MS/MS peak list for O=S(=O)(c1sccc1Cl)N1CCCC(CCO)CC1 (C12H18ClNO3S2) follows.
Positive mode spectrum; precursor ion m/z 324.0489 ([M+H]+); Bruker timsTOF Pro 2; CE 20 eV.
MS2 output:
ProductMz;I(rel)
306.039;100
223.961;35
125.121;33
324.049;30
209.945;24
180.919;21
124.113;11
109.102;10
CCS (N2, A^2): 162.5
